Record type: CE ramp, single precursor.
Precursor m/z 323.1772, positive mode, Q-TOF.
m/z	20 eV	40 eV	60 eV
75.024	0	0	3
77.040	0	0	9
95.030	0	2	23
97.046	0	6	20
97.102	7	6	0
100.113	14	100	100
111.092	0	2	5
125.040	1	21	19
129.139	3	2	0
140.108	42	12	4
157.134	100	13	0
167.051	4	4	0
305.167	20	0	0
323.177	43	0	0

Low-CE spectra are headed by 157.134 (C8H17N2O+); high-CE spectra are headed by 100.113 (C6H14N+).
Question: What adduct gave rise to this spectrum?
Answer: [M+H]+
Question: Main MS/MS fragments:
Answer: 305.167 C17H22FN2O2+, 157.134 C8H17N2O+, 140.108 C8H14NO+, 125.040 C7H6FO+, 100.113 C6H14N+, 97.046 C6H6F+, 95.030 C6H4F+
Question: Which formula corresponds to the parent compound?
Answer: C17H23FN2O3
Question: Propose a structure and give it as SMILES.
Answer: CCC1(CC)CNC(=O)C1NC(=O)CCOc1ccccc1F
